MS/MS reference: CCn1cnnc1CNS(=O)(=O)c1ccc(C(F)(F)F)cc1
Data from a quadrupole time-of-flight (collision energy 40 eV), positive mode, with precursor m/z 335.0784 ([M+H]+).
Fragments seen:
Large, >30%: [110.072 / 145.026 / 97.051 / 173.033]
Medium, 5-30%: [82.041 / 208.988 / 125.083 / 98.072 / 70.041 / 306.052 / 83.061 / 163.037]
Small, <5%: [154.047 / 192.994 / 335.078]
